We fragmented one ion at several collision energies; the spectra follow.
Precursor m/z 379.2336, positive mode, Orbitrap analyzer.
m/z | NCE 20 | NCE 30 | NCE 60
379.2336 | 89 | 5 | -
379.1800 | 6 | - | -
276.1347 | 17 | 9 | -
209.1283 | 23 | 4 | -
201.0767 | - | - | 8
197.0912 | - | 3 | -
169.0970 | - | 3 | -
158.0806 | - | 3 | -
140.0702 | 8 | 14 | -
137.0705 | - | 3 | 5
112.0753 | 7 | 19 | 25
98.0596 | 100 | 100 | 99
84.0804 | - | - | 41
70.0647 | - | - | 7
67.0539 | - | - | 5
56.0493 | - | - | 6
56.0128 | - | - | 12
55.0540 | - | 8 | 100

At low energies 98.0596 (C5H8NO+) dominates the spectrum; 55.0540 (C4H7+) does so at high energies.
1. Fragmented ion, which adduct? [M+H]+
2. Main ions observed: 276.1347 C14H18N3O3+, 209.1283 C11H17N2O2+, 112.0753 C6H10NO+, 98.0596 C5H8NO+, 84.0804 C5H10N+, 56.0128 C2H2NO+, 55.0540 C4H7+
3. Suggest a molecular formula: C19H30N4O4
4. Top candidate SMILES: COCC1(c2noc(C3CCN(C(=O)N4CCCC4)CC3)n2)CCOCC1
